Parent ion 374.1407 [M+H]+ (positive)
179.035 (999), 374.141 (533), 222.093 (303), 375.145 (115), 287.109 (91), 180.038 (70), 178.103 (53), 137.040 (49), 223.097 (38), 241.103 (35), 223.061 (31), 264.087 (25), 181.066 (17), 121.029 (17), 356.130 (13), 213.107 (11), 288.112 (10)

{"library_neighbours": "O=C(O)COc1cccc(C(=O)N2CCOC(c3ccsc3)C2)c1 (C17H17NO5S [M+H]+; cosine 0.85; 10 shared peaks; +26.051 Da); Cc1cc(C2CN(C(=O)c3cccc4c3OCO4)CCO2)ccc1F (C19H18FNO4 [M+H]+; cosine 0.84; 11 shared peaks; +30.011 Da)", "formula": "C20H20FNO5", "precursor_ion": "C20H21FNO5+", "smiles": "c1cc(C(=O)N2CCOC(c3ccc(F)c(C)c3)C2)ccc1OCC(=O)O", "name": "2-{4-[2-(4-fluoro-3-methylphenyl)morpholine-4-carbonyl]phenoxy}acetic acid", "instrument": "Bruker timsTOF Pro 2", "collision_energy": "20 eV", "ccs": "193.9"}
